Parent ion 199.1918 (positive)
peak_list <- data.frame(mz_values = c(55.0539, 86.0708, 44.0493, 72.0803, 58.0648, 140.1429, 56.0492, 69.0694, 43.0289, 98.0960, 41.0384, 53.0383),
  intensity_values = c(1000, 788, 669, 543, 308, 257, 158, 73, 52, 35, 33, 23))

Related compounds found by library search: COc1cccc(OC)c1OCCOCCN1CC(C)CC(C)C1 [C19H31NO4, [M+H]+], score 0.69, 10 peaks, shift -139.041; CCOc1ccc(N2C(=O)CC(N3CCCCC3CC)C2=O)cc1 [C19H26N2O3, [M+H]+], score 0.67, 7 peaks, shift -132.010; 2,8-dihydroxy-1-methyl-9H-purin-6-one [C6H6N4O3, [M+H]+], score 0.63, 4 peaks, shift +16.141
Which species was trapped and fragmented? [M+H]+
Which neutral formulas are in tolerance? C10H22N4 (+0.4 ppm)
Formula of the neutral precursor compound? C10H22N4
Annotate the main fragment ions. 86.0708 C3H8N3+; 72.0803 C4H10N+; 58.0648 C3H8N+; 55.0539 C4H7+; 44.0493 C2H6N+
m/z 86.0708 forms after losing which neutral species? C7H15N
Number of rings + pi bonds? 2
Connectivity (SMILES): NC(N)=NCCN1CCCCCCC1
What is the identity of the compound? guanethidine sulfate
Instrument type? Orbitrap ID-X
Which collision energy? NCE 60%
